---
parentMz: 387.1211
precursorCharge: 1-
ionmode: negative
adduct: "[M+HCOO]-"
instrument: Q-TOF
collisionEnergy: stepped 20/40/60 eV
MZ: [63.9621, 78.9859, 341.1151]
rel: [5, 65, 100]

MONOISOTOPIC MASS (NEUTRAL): 342.1225. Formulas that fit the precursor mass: C13H21F3N2O3S (+1.2 ppm), C13H19ClF4N4 (-1.6 ppm), C14H14F4N6 (+3.8 ppm), C12H27N2O3PS2 (+8.3 ppm), C11H15FN8O4 (+8.4 ppm); 72 CHNOPSFCl formulas within 10 ppm. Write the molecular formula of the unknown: C13H21F3N2O3S. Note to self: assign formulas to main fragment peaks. 341.1151 C13H20F3N2O3S-, 78.9859 CH3O2S-, 63.9621 O2S-. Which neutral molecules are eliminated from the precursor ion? CH2O2 (formic acid from the adduct) to 341.1151. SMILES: CS(=O)(=O)CC1CCCCN1C(=O)NC1CC(C(F)(F)F)C1.
